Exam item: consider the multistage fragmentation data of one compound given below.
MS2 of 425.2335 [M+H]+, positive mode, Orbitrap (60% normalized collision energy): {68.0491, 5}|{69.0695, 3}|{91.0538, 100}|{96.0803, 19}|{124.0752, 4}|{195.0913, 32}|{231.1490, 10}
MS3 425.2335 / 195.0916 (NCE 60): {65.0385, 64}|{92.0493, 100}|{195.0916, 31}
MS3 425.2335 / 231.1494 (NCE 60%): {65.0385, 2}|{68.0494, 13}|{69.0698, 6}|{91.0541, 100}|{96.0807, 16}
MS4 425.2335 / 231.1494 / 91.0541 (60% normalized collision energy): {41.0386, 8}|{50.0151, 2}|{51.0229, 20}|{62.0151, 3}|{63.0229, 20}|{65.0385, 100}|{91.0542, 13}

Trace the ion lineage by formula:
C27H29N4O+, minus C14H18N2O gives C13H11N2+
C27H29N4O+, minus C13H10N2 gives C14H19N2O+, minus C7H12N2O gives C7H7+
Provide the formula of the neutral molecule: C27H28N4O. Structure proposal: O=C(NCc1ccccc1)C(C1CCNCC1)n1c(-c2ccccc2)nc2ccccc21.
